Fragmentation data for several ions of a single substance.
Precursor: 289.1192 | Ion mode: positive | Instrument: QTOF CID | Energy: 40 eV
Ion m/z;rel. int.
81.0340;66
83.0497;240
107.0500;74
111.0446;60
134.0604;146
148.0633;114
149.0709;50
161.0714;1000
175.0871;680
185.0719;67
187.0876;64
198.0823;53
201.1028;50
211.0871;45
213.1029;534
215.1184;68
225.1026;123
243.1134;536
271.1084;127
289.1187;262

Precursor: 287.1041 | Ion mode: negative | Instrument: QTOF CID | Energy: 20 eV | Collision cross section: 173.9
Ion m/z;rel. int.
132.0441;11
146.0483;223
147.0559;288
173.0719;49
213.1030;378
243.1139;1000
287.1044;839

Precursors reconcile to 288.1119 from 289.1192 as [M+H]+, 288.1114 from 287.1041 as [M-H]-.
Formula: C15H16N2O4
Fragments: from the [M+H]+ precursor, 243.1134 C14H15N2O2+; 213.1029 C13H13N2O+; 175.0871 C10H11N2O+; 161.0714 C9H9N2O+; 83.0497 C5H7O+
Name: rac-(3aR,6aR)-5-(7-methyl-1,3-benzoxazol-2-yl)-hexahydro-1H-furo[3,4-c]pyrrole-3a-carboxylic acid
Smiles: Cc1cccc2nc(N3CC4COCC4(C(=O)O)C3)oc12
